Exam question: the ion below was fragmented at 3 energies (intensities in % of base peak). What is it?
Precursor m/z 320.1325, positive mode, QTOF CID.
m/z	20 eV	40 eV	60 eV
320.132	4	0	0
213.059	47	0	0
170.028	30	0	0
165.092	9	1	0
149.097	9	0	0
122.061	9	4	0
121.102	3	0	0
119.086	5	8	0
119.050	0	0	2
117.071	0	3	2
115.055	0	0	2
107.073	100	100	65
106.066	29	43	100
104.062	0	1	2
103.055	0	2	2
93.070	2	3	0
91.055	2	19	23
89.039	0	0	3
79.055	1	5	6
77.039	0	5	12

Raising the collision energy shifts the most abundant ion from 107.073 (C7H9N+) to 106.066 (C7H8N+).
1. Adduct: [M+H]+
2. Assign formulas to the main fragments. 213.059 C10H13O3S+; 170.028 C7H8NO2S+; 107.073 C7H9N+; 106.066 C7H8N+; 91.055 C7H7+; 77.039 C6H5+
3. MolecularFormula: C17H21NO3S
4. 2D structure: COc1ccc(C(C)C)cc1S(=O)(=O)Nc1ccccc1C
